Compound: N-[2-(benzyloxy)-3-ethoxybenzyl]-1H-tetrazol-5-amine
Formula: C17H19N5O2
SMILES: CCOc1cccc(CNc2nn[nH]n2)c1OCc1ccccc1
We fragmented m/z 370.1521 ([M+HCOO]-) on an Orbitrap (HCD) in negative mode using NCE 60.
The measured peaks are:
peak_mz <- c(121.029, 42.009, 161.035, 83.023, 93.034, 164.071, 135.032, 131.061, 150.068, 136.040)
y <- c(999, 239, 116, 93, 54, 49, 45, 40, 38, 38)
